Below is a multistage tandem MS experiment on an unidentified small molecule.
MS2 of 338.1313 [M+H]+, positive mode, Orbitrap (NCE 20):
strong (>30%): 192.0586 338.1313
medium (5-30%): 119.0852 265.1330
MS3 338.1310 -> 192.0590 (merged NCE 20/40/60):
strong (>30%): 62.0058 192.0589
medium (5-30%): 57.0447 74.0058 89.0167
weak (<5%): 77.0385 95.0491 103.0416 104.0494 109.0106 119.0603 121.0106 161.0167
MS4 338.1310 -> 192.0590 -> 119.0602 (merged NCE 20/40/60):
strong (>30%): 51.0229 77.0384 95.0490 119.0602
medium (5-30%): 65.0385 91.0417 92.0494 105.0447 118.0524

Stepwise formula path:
C19H20N3OS+ -(C10H10O)-> C9H10N3S+
Q: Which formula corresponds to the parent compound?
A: C19H19N3OS
Q: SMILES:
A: CCC(C(=O)N(C)c1nnc(-c2ccccc2)s1)c1ccccc1
